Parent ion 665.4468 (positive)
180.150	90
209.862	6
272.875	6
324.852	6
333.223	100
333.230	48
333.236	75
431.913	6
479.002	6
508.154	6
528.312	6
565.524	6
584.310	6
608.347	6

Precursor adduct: [2M+H]+
Formula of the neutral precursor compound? C18H28N4O2
Precursor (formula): C36H57N8O4+
Main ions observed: 333.230 C18H29N4O2+, 180.150 C10H18N3+
Write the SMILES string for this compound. Cn1ccnc1CC1CCN(C(=O)C23CCOCC2CNC3)CC1
MS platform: Bruker timsTOF Pro 2
Which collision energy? 40 eV
Collision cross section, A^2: 254.0
